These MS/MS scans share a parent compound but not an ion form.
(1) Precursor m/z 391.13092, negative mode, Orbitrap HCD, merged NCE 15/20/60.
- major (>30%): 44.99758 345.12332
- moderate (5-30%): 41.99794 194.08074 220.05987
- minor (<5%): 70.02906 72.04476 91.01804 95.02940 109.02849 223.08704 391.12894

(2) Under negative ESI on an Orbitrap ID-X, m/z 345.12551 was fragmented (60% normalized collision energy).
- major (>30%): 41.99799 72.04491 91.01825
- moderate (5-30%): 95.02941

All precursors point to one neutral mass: 346.1327 from 391.13092 as [M+HCOO]-; 346.1328 from 345.12551 as [M-H]-.
Neutral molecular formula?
C18H19FN2O4
Annotated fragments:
from the [M-H]- precursor, 91.01825 C6H3O-; 72.04491 C3H6NO-; 41.99799 CNO-
Enter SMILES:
CC(O)(CNC(=O)NCc1ccc(F)cc1)c1ccc2c(c1)OCO2
